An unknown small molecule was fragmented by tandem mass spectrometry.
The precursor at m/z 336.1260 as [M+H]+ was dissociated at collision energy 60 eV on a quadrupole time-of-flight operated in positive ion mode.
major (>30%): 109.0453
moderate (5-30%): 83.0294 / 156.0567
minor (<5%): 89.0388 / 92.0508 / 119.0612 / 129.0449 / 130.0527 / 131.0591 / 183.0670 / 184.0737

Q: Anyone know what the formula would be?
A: C18H14FN5O
Q: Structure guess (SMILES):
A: N#Cc1cnn(-c2ccc(C(=O)NCc3ccc(F)cc3)cc2)c1N
